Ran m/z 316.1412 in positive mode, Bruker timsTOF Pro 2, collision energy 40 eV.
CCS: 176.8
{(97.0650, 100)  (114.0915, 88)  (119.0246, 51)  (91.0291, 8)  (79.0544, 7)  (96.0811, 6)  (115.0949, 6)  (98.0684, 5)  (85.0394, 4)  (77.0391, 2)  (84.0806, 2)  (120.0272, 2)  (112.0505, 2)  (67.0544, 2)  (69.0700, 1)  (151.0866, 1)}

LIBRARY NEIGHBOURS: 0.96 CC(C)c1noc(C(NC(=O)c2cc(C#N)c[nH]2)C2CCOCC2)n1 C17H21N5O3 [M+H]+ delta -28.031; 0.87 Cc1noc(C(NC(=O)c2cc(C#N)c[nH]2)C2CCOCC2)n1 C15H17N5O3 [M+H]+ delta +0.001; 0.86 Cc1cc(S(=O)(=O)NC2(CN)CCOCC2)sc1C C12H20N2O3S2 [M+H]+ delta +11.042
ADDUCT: [M+H]+
NEUTRAL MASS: 315.1331
CANDIDATE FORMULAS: C15H17N5O3 (+2.5 ppm), C12H21ClF3N3O (+4.4 ppm), C9H19F2N5O5 (-4.8 ppm), C13H14FN9 (-5.4 ppm), C8H22FN7OS2 (+8.9 ppm); 36 CHNOPSFCl formulas within 10 ppm
FORMULA: C15H17N5O3
SMILES: Cc1noc(C(NC(=O)c2ccc(C#N)[nH]2)C2CCOCC2)n1
